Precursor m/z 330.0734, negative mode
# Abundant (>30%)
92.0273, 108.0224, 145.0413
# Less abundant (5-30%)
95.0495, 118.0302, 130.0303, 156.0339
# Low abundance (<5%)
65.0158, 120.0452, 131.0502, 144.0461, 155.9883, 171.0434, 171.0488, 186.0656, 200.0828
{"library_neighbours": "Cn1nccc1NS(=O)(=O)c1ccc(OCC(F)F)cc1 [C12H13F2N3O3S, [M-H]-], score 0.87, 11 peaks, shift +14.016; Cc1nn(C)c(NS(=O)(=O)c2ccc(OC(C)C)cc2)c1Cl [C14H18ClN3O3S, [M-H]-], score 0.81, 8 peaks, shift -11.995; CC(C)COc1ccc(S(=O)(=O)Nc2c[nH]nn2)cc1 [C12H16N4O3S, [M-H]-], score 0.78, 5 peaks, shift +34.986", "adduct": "[M-H]-", "candidate_formulas": "C13H15F2N3O3S (+1.4 ppm), C18H12F3NO2 (-4.0 ppm), C14H18ClNO6 (-4.8 ppm), C10H19F2N3O3S2 (-8.8 ppm); 75 CHNOPSFCl formulas within 10 ppm", "formula": "C13H15F2N3O3S", "precursor_ion": "C13H14F2N3O3S-", "fragments": "95.0495 C6H7O-", "rdbe": "7", "smiles": "c1c(C)nn(C)c1NS(=O)(=O)c1ccc(OCC(F)F)cc1", "instrument": "Bruker timsTOF Pro 2", "collision_energy": "60 eV", "ccs": "176.6"}
